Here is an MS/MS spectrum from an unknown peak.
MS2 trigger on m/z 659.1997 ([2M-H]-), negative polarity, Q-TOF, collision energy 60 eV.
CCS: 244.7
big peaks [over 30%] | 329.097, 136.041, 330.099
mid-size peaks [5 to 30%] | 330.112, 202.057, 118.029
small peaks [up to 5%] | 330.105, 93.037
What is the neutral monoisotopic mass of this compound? 330.1038. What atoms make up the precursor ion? C34H35N4O6S2-. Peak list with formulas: 329.097 C17H17N2O3S-; 136.041 C7H6NO2-; 118.029 C7H4NO-. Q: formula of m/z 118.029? C7H4NO-. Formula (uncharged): C17H18N2O3S. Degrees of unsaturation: 10. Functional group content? amide; lactam; phenol; benzene ring; thiophene. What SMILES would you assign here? Oc1cccc(C(=O)NC2CCC(=O)N(C)C2c2cccs2)c1.
